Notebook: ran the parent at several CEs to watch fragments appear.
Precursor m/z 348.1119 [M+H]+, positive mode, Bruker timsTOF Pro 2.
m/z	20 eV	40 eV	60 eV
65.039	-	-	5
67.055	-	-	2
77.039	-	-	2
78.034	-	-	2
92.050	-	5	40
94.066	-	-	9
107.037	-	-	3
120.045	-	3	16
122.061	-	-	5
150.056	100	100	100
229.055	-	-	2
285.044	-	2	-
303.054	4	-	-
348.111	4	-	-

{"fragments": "150.056 C8H8NO2+, 120.045 C7H6NO+, 92.050 C6H6N+", "formula": "C17H18ClN3O3", "smiles": "Cc1ccc(C(=O)Nc2ccc(Cl)c(C(=O)N(C)C)c2)c(=O)n1C", "name": "N-[4-chloro-3-(dimethylcarbamoyl)phenyl]-1,6-dimethyl-2-oxo-1,2-dihydropyridine-3-carboxamide"}
